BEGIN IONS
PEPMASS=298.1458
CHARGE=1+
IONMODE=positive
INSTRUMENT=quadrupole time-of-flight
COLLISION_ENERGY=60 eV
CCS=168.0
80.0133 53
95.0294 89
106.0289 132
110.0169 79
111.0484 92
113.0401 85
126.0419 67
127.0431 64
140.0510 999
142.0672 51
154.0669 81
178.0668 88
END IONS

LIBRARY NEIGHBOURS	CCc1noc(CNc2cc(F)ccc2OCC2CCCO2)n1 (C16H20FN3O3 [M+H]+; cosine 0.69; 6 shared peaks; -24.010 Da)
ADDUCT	[M+H]+
NEUTRAL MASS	297.1376
FORMULA	C15H20FNO4
GROUPS	ester; amide; methoxy; benzene ring; aryl fluoride
SMILES	C(=O)(CCC(=O)N(c1ccc(OC)c(F)c1)C(C)C)OC
